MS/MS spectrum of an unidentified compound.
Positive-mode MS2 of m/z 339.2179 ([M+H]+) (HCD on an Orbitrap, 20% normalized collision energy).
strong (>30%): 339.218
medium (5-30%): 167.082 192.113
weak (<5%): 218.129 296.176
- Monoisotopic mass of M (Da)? 338.2107
- Molecular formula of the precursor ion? C20H27N4O+
- Which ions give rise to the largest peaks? 192.113 C10H14N3O+
- State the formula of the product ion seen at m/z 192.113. C10H14N3O+
- Single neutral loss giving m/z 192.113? C10H13N
- Formula: C20H26N4O
- Unsaturation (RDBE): 10
- Identify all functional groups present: amide, aniline nitrogen, benzene ring, piperazine, imidazole
- Name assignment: 1-(2,3-DIMETHYLPHENYL)-4-{5H,6H,7H,8H-IMIDAZO[1,2-A]PYRIDINE-2-CARBONYL}PIPERAZINE
- Tentative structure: Cc1cccc(N2CCN(C(=O)c3cn4c(n3)CCCC4)CC2)c1C
